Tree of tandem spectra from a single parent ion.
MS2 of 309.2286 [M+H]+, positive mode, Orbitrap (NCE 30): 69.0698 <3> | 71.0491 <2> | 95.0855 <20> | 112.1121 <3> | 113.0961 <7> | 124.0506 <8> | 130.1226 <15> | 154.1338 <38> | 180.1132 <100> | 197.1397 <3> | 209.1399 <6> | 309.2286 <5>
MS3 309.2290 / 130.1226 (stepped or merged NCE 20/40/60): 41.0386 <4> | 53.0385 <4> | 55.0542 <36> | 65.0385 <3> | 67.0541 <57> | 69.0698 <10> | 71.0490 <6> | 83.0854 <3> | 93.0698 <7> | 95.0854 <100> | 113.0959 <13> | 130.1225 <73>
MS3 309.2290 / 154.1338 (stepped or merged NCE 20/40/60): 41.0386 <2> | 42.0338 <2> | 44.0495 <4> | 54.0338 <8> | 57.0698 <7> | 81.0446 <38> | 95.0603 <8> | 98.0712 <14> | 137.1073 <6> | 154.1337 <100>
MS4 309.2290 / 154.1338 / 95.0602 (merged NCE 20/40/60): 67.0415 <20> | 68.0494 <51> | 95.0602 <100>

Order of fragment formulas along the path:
C16H29N4O2+, minus C9H13N3O gives C7H16NO+
C16H29N4O2+, minus C8H13NO2 gives C8H16N3+, minus C3H9N gives C5H7N2+
Formula	C16H28N4O2
Smiles	CCCCn1ncc(NC(=O)NCC2CCOC(C)C2)c1C
